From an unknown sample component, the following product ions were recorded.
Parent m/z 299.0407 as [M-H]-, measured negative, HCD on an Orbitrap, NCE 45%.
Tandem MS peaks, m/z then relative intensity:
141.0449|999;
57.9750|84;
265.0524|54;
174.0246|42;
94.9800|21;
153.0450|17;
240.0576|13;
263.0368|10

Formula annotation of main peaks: 57.9750 CNS-. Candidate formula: C16H13ClN2S. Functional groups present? benzene ring, indole, aryl chloride. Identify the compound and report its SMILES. NC(=S)c1cn(Cc2ccc(Cl)cc2)c2ccccc12.
